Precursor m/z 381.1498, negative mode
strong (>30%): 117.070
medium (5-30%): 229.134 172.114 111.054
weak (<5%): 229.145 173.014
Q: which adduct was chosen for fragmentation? [M+HCOO]-
Formulas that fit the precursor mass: C17H22ClFN4 (-0.3 ppm), C17H24N2O3S (+2.5 ppm), C13H23F2N4O2P (-3.2 ppm), C9H20F4N6O3 (-5.1 ppm), C14H22F2N2O5 (+5.7 ppm); 50 CHNOPSFCl formulas within 10 ppm
Neutral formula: C17H24N2O3S
Ion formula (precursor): C18H25N2O5S-
Identify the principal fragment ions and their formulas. 229.134 C14H17N2O-, 172.114 C12H14N-, 117.070 C9H9-
Inferred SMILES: CN(CCS(C)(=O)=O)C(=O)NCC1CC12CCc1ccccc12
Proper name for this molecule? 1-({2',3'-dihydrospiro[cyclopropane-1,1'-inden]-3-yl}methyl)-3-(2-methanesulfonylethyl)-3-methylurea
MS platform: Bruker timsTOF Pro 2
Collision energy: 40 eV
CCS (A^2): 191.3
